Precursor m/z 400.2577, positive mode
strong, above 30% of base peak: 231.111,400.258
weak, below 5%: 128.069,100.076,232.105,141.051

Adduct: [M+Na]+
Neutral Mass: 377.2678
Formula: C21H35N3O3
Groups: lactam, urea, piperidine
Smiles: C1COCCC1C1CCN(C(=O)NC2CCN(C3CCCCC3)C2=O)CC1
Instrument: Bruker timsTOF Pro 2
Collision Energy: 40 eV
Ccs: 213.3
